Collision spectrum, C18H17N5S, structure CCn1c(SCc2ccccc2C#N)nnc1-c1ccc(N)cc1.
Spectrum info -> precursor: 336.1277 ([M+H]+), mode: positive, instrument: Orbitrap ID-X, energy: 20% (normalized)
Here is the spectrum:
219.0705:22[C10H11N4S+] 220.0777:107[C10H12N4S+] 336.1270:999[C18H18N5S+]
